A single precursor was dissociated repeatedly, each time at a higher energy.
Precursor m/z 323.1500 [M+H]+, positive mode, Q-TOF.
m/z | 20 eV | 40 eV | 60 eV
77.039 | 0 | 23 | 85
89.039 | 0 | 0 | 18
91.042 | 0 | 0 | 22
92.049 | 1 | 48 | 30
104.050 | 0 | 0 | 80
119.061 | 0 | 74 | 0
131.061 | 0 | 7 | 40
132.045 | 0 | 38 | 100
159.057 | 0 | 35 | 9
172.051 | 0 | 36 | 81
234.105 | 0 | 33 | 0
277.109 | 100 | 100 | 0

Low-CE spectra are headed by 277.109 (C16H13N4O+); high-CE spectra are headed by 132.045 (C8H6NO+).
Neutral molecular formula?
C18H18N4O2
2D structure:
c1(C(=O)Nc2cccc(COCC)c2)ncn(-c2ccccc2)n1
